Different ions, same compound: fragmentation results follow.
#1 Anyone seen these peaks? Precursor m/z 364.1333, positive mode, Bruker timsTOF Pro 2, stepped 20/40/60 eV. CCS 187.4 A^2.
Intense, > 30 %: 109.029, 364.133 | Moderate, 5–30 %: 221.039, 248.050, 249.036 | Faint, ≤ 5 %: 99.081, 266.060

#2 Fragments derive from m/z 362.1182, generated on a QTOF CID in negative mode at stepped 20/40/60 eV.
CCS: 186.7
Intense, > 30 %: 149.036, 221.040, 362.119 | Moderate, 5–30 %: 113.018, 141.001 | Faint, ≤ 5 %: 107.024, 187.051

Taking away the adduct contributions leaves 363.1260 from 364.1333 as [M+H]+; 363.1255 from 362.1182 as [M-H]-.
Formula: C17H21N3O4S
Fragments: from the [M-H]- precursor, 221.040 C10H9N2O2S-, 113.018 C4H5N2S-
Smiles: Cc1occc1C(=O)Nc1nc(CC(=O)NC(C)C2CCOC2)cs1
